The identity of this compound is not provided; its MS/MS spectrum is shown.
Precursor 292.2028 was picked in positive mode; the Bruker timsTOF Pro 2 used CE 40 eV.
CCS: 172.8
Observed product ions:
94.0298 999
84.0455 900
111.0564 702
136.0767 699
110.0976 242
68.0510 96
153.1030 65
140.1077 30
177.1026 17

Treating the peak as [M+H]+ leaves a neutral of 292.2028 - 1.0073 = 291.1955 Da.
10 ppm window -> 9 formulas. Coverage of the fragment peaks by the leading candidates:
C13H26FN3O3 -1.0 ppm, 31%
C16H25N3O2 +2.9 ppm, 97%
C11H26ClN7 +5.8 ppm, 53%
C9H22FN9O +8.2 ppm, 52%
The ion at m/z 84.0455 discriminates the candidates: C16H25N3O2 gives C4H6NO+, while C11H26ClN7 offers no subformula.
We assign C16H25N3O2, which fits the MS/MS peaks best (+2.9 ppm; RDBE = 6).
What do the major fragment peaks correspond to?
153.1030 C8H13N2O+, loss of C8H13NO
140.1077 C8H14NO+, loss of C8H12N2O
136.0767 C8H10NO+, loss of C8H16N2O
111.0564 C5H7N2O+, loss of C11H19NO
110.0976 C7H12N+, loss of C9H14N2O2
94.0298 C5H4NO+, loss of C11H22N2O
84.0455 C4H6NO+, loss of C12H20N2O
68.0510 C4H6N+, loss of C12H20N2O2
Annotated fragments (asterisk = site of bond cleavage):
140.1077 *C1CC(=O)N(C(C)(C)C)C1
136.0767 *C(=O)c1cccn1C(C)C
111.0564 *NC(=O)c1cccn1*
110.0976 *c1cccn1C(C)C
Best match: CC(C)n1cccc1C(=O)NC1CC(=O)N(C(C)(C)C)C1 [C16H25N3O2]
